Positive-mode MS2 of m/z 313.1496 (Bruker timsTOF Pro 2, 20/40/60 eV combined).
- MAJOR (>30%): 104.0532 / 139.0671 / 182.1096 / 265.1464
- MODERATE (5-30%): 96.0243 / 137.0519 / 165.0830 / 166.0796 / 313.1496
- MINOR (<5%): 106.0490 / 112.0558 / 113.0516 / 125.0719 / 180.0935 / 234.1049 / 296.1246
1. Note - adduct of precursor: [M+H]+
2. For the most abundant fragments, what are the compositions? 182.1096 C9H13FN3+; 139.0671 C7H8FN2+; 104.0532 C4H10NS+
3. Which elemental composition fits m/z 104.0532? C4H10NS+
4. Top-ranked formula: C14H21FN4OS
5. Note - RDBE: 6
6. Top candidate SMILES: CSCCC(N)C(=O)N1CCN(c2ccc(F)cn2)CC1
